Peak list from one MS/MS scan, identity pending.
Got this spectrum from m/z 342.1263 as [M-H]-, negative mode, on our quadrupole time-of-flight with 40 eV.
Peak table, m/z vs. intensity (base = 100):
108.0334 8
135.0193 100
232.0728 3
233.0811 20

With [M-H]- as the ion type, we get M = 342.1263 + 1.0073 = 343.1336.
Accurate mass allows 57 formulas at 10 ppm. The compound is C18H18FN3O3 (+1.0 ppm, 11 rings plus double bonds).
The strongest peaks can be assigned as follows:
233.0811 C11H11N3O3-, loss of C7H6F
232.0728 C11H10N3O3-, loss of C7H7F
135.0193 C6H3N2O2-, loss of C12H14FNO
108.0334 C5H4N2O-, loss of C13H13FNO2
Annotation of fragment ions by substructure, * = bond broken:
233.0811 *n1cc(NC(=O)C2CC(=O)N(C)C2)ccc1=O
232.0728 *n1cc(NC(=O)C2CC(=O)N(C)C2)ccc1=O
135.0193 *C(=O)Nc1ccc(=O)n(*)c1
108.0334 *Nc1ccc(=O)n(*)c1
Output: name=N-{1-[(3-fluorophenyl)methyl]-6-oxo-1,6-dihydropyridin-3-yl}-1-methyl-5-oxopyrrolidine-3-carboxamide; formula=C18H18FN3O3; smiles=CN1CC(C(=O)Nc2ccc(=O)n(Cc3cccc(F)c3)c2)CC1=O
